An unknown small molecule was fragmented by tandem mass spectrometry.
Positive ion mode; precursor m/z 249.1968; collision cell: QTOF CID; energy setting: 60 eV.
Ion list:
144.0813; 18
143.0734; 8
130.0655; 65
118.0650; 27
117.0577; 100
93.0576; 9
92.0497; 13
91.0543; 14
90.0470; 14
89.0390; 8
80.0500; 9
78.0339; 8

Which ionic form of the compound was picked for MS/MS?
[M+H]+
Suggest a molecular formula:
C15H24N2O
Compound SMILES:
CC(C)C(O)CNC(c1ccccn1)C1CCC1
